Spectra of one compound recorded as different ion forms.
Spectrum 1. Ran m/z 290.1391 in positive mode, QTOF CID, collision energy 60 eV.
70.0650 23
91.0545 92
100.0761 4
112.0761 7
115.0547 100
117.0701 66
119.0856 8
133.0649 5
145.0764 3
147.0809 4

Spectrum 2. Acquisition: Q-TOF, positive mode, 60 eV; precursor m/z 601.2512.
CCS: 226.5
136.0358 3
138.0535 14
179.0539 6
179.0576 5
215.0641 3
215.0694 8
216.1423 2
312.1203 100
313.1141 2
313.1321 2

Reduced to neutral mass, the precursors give 289.1318 from 290.1391 as [M+H]+; 289.1310 from 601.2512 as [2M+Na]+.
{"formula": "C16H19NO4", "fragments": "from the [M+H]+ precursor, 119.0856 C9H11+, 117.0701 C9H9+, 115.0547 C9H7+, 91.0545 C7H7+, 70.0650 C4H8N+", "smiles": "O=C(O)C1CCCN1C(=O)COc1ccc2c(c1)CCC2", "name": "(2R)-1-[2-(2,3-dihydro-1H-inden-5-yloxy)acetyl]pyrrolidine-2-carboxylic acid"}
